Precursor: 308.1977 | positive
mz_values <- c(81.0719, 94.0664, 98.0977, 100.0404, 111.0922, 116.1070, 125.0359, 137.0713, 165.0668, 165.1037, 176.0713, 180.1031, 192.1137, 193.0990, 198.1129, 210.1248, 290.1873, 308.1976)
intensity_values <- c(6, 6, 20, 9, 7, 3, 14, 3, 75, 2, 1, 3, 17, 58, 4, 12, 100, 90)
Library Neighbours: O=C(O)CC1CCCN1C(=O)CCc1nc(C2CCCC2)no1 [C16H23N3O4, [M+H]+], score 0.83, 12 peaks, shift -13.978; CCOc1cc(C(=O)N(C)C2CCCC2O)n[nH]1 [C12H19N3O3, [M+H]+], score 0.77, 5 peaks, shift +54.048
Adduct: [M+H]+
Neutral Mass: 307.1896
Formula: C16H25N3O3
Smiles: O=C(CCc1nc(C2CCCC2)no1)NC1CCCCC1O
Instrument: Bruker timsTOF Pro 2
Collision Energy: 20 eV
Ccs: 179.1
